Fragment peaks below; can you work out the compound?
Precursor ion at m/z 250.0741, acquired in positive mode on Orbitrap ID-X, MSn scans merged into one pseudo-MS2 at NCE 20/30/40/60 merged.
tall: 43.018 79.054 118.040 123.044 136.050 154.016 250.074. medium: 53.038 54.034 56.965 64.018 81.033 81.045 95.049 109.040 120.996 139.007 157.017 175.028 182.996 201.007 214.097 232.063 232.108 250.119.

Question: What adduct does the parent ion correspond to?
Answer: [M+H-H2O]+
Question: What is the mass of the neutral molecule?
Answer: 267.0775
Question: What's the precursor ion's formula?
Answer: C12H13ClN3O+
Question: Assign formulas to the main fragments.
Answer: 154.016 C6H5ClN3+; 118.040 C6H4N3+; 81.033 C5H5O+; 79.054 C6H7+; 43.018 C2H3O+
Question: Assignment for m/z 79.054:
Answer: C6H7+
Question: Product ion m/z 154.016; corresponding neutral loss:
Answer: C6H8O
Question: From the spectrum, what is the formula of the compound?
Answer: C12H14ClN3O2
Question: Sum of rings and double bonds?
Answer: 7
Question: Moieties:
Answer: alcohol; pyrimidine; aryl chloride
Question: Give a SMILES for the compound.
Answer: OCC1CC(n2ccc3c(Cl)ncnc32)CC1O
